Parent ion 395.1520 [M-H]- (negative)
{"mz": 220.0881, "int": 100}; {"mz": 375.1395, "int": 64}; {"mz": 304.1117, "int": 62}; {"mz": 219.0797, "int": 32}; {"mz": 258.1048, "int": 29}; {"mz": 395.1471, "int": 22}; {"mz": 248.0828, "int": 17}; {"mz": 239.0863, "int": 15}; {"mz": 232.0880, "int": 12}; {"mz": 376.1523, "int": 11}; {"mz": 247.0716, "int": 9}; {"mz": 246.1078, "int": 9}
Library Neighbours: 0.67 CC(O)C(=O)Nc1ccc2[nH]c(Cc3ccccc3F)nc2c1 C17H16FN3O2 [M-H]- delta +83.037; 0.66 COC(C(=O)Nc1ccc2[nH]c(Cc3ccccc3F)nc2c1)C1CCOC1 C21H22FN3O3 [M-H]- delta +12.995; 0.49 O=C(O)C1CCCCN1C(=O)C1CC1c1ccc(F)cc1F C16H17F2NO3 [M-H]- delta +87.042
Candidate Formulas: C21H21FN4O3 (-1.2 ppm), C12H23F2N8O3P (-1.5 ppm), C23H25ClN2O2 (-3.0 ppm), C19H26FN2O4P (-5.4 ppm); 123 CHNOPSFCl formulas within 10 ppm
Formula: C21H21FN4O3
Neutral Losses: FH (hydrogen fluoride) to 375.1395
Smiles: CC(=O)N1CC(OCC(=O)Nc2ccc3[nH]c(Cc4ccccc4F)nc3c2)C1
Instrument: Bruker timsTOF Pro 2
Collision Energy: 40 eV
Ccs: 205.6
